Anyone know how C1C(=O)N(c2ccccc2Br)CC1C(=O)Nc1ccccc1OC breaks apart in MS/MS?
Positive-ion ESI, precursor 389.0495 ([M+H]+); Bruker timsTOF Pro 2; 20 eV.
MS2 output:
124.076/0.223, 178.087/0.051, 183.976/0.754, 188.072/0.102,
206.082/1.000, 237.987/0.063, 265.982/0.053, 389.050/0.386
